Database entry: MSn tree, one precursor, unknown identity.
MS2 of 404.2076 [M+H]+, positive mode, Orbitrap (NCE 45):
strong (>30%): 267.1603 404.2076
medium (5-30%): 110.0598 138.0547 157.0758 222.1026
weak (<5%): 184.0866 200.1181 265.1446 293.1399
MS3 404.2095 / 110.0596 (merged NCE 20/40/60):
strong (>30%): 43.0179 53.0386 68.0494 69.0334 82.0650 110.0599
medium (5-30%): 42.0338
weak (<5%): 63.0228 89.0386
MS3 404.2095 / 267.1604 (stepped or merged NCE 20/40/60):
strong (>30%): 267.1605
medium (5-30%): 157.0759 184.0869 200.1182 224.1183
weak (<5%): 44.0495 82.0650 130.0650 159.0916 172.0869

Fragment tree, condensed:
C23H26N5O2+, minus C17H18N4O gives C6H8NO+
C23H26N5O2+, minus C7H7NO2 gives C16H19N4+
Question: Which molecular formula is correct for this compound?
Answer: C23H25N5O2
Question: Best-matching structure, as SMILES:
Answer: Cc1noc(C)c1CC(=O)N1CC2CN(c3ccc(-c4ccccc4)nn3)CC2C1
Question: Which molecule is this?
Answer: 2-(3,5-dimethyl-1,2-oxazol-4-yl)-1-[5-(6-phenylpyridazin-3-yl)-octahydropyrrolo[3,4-c]pyrrol-2-yl]ethan-1-one
